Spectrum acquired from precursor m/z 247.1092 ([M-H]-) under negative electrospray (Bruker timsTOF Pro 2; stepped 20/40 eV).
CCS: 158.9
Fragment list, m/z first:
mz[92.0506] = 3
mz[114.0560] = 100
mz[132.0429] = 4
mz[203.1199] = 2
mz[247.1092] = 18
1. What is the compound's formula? C13H16N2O3
2. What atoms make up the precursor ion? C13H15N2O3-
3. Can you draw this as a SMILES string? O=C(O)C1CCCN1C(=O)CCc1ccccn1
